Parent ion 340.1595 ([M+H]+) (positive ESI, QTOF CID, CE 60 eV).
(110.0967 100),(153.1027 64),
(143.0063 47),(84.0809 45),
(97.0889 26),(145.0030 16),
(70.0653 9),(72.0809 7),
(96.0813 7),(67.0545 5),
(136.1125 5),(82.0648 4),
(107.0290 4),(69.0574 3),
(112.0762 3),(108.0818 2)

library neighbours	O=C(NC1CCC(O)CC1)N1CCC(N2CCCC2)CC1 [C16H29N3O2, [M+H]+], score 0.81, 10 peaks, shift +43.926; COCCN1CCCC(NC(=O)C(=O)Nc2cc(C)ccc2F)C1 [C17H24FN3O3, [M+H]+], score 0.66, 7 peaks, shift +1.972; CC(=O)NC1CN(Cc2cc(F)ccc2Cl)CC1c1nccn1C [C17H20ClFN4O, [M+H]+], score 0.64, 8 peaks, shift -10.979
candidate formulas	C17H23ClFN3O (+2.5 ppm), C9H22ClN9O3 (-3.5 ppm), C15H27F2NOS2 (+5.9 ppm), C15H25N5S2 (-8.6 ppm); 43 CHNOPSFCl formulas within 10 ppm
formula	C17H23ClFN3O
fragments	153.1027 C8H13N2O+, 143.0063 C7H5ClF+, 110.0967 C7H12N+, 97.0889 C6H11N+, 84.0809 C5H10N+
diagnostic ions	84.0809 = tetrahydropyridinium (piperidine type), 70.0653 = pyrrolinium (proline/pyrrolidine immonium)
smiles	O=C(NCc1ccc(Cl)cc1F)N1CCC(N2CCCC2)CC1
